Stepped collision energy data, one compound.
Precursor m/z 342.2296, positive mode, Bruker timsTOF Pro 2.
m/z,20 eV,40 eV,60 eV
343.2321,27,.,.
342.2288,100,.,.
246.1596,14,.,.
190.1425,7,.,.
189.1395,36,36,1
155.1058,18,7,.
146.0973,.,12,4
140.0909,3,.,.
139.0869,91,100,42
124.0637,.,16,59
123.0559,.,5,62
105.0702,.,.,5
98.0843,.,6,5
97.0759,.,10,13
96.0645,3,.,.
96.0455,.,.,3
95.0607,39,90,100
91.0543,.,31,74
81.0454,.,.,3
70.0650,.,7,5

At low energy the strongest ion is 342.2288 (C19H28N5O+), but at high energy 95.0607 (C5H7N2+) outgrows it.
1. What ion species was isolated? [M+H]+
2. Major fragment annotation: 246.1596 C14H20N3O+, 189.1395 C12H17N2+, 155.1058 C7H13N3O+, 146.0973 C10H12N+, 139.0869 C7H11N2O+, 123.0559 C6H7N2O+, 97.0759 C5H9N2+, 95.0607 C5H7N2+
3. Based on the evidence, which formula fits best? C19H27N5O
4. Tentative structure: CN(Cc1cnn(C)c1)C(=O)CN1CCN(Cc2ccccc2)CC1
5. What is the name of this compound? 2-(4-benzylpiperazin-1-yl)-N-methyl-N-[(1-methyl-1H-pyrazol-4-yl)methyl]acetamide
